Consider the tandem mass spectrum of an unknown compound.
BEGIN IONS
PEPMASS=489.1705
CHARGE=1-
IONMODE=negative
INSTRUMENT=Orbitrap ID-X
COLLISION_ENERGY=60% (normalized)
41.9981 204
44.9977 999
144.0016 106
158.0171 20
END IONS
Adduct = [M+HCOO]-
Neutral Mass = 444.1728
Fragments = 144.0016 C6H4ClFN-, 41.9981 CNO-
Formula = C23H26ClFN4O2
Smiles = NC(=O)C1(c2ccccc2)CCN(C(=O)NC2CCN(c3ccc(Cl)c(F)c3)C2)CC1
